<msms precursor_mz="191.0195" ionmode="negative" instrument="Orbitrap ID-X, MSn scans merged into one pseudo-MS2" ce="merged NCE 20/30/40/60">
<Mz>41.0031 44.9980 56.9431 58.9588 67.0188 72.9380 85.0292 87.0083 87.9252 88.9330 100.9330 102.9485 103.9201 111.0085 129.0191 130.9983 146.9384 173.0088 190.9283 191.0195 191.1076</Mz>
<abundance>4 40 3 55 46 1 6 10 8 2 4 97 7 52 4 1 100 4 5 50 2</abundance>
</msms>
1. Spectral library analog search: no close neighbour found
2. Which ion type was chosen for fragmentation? [M-H]-
3. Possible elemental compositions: C7H7ClF2N2 (+1.0 ppm), C6H8O7 (-1.2 ppm), C5H3F3N4O (+4.6 ppm)
4. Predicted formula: C6H8O7
5. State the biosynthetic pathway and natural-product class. Fatty acids / Fatty Acids and Conjugates / Hydroxy fatty acids
6. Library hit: citric acid
7. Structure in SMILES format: O=C(O)CC(O)(CC(=O)O)C(=O)O
